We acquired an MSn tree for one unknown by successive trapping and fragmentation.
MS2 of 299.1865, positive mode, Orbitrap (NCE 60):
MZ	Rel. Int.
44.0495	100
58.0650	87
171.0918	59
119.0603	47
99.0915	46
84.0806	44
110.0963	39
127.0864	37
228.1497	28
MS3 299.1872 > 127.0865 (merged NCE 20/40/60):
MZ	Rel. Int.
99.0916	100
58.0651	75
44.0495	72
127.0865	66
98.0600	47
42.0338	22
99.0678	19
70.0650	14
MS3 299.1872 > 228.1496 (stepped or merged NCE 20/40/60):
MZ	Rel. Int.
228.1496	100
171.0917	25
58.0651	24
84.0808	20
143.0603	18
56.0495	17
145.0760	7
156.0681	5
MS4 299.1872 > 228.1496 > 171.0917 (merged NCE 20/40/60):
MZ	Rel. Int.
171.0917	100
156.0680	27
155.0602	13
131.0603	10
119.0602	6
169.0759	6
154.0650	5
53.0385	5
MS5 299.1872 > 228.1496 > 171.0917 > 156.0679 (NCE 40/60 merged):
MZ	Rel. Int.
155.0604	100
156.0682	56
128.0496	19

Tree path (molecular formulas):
C17H23N4O+ -(C11H12N2)-> C6H11N2O+
C17H23N4O+ -(C3H5NO)-> C14H18N3+ -(C3H7N)-> C11H11N2+ -(CH3)-> C10H8N2+
Adduct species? [M+H]+
What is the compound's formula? C17H22N4O
Give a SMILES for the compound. CN1CCC(N2CCC(c3c[nH]c4ncccc34)CC2)C1=O
